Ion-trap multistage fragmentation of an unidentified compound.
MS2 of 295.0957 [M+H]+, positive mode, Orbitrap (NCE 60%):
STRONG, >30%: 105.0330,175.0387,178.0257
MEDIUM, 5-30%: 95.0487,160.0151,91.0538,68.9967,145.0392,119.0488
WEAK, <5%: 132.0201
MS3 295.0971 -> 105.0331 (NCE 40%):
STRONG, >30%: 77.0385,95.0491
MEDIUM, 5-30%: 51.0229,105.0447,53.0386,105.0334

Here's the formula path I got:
C18H15O4+ -(C11H10O3)-> C7H5O+
Question: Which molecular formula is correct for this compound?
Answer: C18H14O4
Question: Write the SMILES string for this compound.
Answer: COc1c(C(=O)CC(=O)c2ccccc2)ccc2occc12
Question: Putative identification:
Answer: Pongamol
Question: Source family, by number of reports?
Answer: Fabaceae
